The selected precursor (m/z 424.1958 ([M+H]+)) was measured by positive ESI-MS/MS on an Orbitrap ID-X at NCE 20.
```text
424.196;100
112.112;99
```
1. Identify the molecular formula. C20H24F3N5O2
2. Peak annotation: 112.112 C7H14N+
3. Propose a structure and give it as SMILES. CC1CCCCN1CC(=O)Nc1ccc(F)c(NC(=O)c2cnn(C)c2C(F)F)c1
